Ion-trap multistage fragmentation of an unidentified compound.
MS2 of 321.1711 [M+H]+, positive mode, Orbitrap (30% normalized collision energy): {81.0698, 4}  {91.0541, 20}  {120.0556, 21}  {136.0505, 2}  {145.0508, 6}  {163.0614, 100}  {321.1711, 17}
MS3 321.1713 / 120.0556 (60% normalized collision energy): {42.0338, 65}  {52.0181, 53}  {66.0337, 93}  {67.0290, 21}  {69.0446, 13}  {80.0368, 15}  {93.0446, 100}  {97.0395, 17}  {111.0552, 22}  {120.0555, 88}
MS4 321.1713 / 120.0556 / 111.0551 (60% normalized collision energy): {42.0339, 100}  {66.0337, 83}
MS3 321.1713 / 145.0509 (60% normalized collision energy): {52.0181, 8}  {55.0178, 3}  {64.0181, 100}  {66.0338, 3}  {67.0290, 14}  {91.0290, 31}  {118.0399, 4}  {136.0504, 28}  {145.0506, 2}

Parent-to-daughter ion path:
C19H21N4O+, minus C13H15NO gives C6H6N3+
C19H21N4O+, minus C12H16O gives C7H5N4+
FORMULA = C19H20N4O
SMILES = O=C(NCC1(Cc2ccccc2)CCC1)c1nccn2ccnc12
